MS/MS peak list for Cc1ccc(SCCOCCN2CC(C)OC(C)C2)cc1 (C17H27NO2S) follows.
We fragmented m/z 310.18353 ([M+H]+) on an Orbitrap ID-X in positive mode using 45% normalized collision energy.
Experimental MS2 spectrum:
84.08086;61 [C5H10N+]  123.02637;999 [C7H7S+]  136.03441;21 [C8H8S+]  142.12297;159 [C8H16NO+]  149.04227;49 [C9H9S+]  151.05791;204 [C9H11S+]
